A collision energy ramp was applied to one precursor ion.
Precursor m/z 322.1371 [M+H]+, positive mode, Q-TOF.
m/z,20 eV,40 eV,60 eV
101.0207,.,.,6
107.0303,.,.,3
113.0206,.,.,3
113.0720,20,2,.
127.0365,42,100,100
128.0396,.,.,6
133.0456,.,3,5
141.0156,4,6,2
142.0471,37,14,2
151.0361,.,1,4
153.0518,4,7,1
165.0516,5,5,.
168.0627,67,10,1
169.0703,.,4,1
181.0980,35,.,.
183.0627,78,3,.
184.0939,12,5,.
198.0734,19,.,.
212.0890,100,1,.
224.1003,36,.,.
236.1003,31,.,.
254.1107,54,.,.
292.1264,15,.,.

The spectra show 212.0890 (C11H12F2NO+) as the strongest signal at low energy, with 127.0365 (C7H5F2+) taking its place at high energy.
FRAGMENTS: 292.1264 C15H16F2N3O+, 254.1107 C12H14F2N3O+, 236.1003 C12H12F2N3+, 224.1003 C11H12F2N3+, 212.0890 C11H12F2NO+, 198.0734 C10H10F2NO+, 184.0939 C10H12F2N+, 183.0627 C10H9F2O+
FORMULA: C16H17F2N3O2
SMILES: Fc1ccc(C2OCCC2NCc2noc(C3CC3)n2)cc1F
